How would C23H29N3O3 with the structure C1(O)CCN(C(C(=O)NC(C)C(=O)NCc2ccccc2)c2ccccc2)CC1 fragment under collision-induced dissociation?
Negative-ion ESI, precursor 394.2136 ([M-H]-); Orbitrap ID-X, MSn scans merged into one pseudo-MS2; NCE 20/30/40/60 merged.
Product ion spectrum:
203.0826  100 (C11H11N2O2-)
41.9984  72 (CNO-)
394.2139  27 (C23H28N3O3-)
177.1034  23 (C10H13N2O-)
188.0592  4 (C10H8N2O2-)
97.0044  3
348.2111  3
